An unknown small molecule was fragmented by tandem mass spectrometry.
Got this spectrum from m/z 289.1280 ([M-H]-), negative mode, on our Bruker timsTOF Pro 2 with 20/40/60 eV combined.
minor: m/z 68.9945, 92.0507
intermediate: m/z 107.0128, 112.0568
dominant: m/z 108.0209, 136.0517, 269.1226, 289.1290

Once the [M-H]- adduct is accounted for, M = 289.1280 + 1.0073 = 290.1353 Da.
Even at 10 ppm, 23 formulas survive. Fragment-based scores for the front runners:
C14H23FO3S +0.3 ppm, 94%
C12H17F3N4O -0.6 ppm, 100%
C10H22F3N2O2P -6.3 ppm, 87%
C14H20F2O4 +8.0 ppm, 94%
The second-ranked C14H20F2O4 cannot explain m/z 112.0568, whereas C12H17F3N4O assigns it as C6H7FN-.
Assigned: C12H17F3N4O; ppm error -0.6; rings + double bonds 5.
Fragment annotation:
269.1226 C12H15F2N4O-, loss of hydrogen fluoride (FH)
136.0517 C6H6N3O-, loss of C6H10F3N
112.0568 C6H7FN-, loss of C6H9F2N3O
108.0209 C4H2N3O-, loss of C8H14F3N
107.0128 C4H2F3-, loss of C8H14N4O
92.0507 C6H6N-, loss of C6H10F3N3O
The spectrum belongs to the C12H17F3N4O compound C(C)n1cc(NC(=O)N2CCC(C(F)(F)F)CC2)cn1.
